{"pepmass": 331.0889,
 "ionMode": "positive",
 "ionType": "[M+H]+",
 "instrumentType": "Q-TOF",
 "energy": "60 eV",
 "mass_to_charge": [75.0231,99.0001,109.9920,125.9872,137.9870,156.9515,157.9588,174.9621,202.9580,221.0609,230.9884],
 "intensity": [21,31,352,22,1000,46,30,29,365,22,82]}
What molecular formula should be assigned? C14H19ClN2O3S. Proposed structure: CCS(=O)(=O)c1ccc(Cl)c(C(=O)N2CCCC(N)C2)c1.
